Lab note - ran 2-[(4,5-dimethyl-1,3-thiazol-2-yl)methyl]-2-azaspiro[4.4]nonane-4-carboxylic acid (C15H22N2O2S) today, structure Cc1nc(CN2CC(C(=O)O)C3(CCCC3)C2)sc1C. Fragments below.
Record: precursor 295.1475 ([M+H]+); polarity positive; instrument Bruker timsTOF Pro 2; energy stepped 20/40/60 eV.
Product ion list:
    182.118 -> I=100.0 [C10H16NO2+]
    126.038 -> I=74.2 [C6H8NS+]
    295.148 -> I=64.8 [C15H23N2O2S+]
    86.019 -> I=17.4
    170.118 -> I=10.2 [C9H16NO2+]
    136.113 -> I=8.9 [C9H14N+]
    110.097 -> I=6.0 [C7H12N+]
    70.996 -> I=5.9
Ion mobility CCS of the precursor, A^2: 169.1
